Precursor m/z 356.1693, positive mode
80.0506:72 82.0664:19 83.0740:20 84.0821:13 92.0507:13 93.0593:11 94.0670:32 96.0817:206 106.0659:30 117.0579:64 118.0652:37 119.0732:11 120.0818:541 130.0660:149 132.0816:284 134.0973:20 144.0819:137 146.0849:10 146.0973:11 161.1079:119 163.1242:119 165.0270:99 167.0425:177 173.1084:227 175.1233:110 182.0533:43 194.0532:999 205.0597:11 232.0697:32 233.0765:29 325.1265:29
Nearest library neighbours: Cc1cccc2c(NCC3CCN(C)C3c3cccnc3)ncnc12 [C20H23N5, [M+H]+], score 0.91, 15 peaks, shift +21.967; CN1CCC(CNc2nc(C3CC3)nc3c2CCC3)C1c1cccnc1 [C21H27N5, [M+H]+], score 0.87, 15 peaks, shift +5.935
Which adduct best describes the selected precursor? [M+H]+
Based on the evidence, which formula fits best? C19H19F2N5
Exercise: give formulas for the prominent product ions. 194.0532 C9H6F2N3+, 132.0816 C9H10N+, 120.0818 C8H10N+
Any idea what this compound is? 6,7-difluoro-N-{[(2R,3S)-1-methyl-2-(pyridin-3-yl)pyrrolidin-3-yl]methyl}quinazolin-4-amine
Predicted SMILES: CN1CCC(CNc2ncnc3cc(F)c(F)cc23)C1c1cccnc1
Instrument: Bruker timsTOF Pro 2
Which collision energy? 40 eV
Collision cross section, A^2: 183.9
